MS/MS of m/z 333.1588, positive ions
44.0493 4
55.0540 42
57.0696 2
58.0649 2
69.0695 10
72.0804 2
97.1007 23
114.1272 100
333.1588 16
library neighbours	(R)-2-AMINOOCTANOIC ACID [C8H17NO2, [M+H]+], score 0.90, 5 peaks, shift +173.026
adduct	[M+H]+
formula	C13H24N4O4S
fragments	114.1272 C7H16N+, 97.1007 C7H13+, 55.0540 C4H7+
smiles	CC(C)CC(C)(CN)NS(=O)(=O)c1cn(C)c(=O)n(C)c1=O
instrument	Orbitrap ID-X
collision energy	NCE 15/20/30/60 merged
